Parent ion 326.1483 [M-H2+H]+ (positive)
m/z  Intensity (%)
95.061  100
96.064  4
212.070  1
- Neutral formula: C18H21N3O3
- Ion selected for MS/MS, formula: C18H20N3O3+
- Major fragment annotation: 95.061 C5H7N2+
- Total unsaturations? 10
- Compound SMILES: COc1ccnc(N2CCN(Cc3ccc(C(=O)O)cc3)CC2)c1
- Instrument: Bruker timsTOF Pro 2
- Collision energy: 40 eV
